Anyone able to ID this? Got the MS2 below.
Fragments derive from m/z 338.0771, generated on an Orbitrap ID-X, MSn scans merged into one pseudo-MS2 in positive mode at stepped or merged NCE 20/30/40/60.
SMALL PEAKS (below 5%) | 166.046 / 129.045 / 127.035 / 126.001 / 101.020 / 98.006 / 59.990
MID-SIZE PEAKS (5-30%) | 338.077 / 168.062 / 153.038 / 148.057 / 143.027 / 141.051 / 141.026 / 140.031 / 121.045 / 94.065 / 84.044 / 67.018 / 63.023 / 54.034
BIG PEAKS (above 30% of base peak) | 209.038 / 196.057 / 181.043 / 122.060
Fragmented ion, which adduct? [M+H]+
State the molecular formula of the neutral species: C15H13F2N3O2S
Tentative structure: Cc1cc(=O)n2c(n1)SCC2CC(=O)Nc1ccc(F)c(F)c1
